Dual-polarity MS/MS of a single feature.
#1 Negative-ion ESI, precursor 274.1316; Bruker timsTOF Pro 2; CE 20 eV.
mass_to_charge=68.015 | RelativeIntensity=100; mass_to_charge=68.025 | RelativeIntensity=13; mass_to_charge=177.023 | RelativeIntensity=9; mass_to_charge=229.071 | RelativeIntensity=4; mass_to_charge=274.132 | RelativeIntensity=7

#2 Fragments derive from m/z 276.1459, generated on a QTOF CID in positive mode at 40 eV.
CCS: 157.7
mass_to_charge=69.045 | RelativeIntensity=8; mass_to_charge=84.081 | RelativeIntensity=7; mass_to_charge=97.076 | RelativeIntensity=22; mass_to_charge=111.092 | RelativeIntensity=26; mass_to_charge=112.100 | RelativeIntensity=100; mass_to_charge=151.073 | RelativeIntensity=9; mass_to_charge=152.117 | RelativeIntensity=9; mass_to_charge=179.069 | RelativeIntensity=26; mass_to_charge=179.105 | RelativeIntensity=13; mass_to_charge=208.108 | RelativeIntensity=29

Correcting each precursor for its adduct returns 275.1389 from 274.1316 as [M-H]-; 275.1386 from 276.1459 as [M+H]+.
Formula: C13H17N5O2
Fragments: from the [M-H]- precursor, 229.071 C11H9N4O2-, 68.015 C3H2NO-
Smiles: CCN1CCN(C(=O)c2ccon2)CC1c1ncc[nH]1
